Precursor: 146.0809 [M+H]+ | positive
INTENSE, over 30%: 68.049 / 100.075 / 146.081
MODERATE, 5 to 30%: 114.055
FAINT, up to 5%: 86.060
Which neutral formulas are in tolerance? C6H11NO3 (-1.9 ppm). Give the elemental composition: C6H11NO3. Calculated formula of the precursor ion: C6H12NO3+. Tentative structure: COC1CNC(C(=O)O)C1. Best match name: (2s,4r)-4-methoxyproline. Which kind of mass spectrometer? Orbitrap ID-X. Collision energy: 20% (normalized).
